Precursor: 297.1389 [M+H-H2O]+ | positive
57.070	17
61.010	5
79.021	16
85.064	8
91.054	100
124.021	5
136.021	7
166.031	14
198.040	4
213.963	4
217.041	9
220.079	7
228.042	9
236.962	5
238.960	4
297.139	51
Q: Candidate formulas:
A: C21H18N2O (+0.9 ppm), C8H17F3N8O2 (-1.5 ppm), C13H28ClO4P (+2.6 ppm), C12H27ClN2O3S (-2.9 ppm), C11H19FN8S (-4.9 ppm); 21 CHNOPSFCl formulas within 5 ppm
Q: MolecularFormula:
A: C21H18N2O
Q: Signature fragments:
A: 91.054 = benzyl/tropylium
Q: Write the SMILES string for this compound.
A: OC(c1ccccc1)c1nc2ccccc2n1Cc1ccccc1
Q: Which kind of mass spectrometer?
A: Orbitrap ID-X
Q: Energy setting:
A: NCE 30%
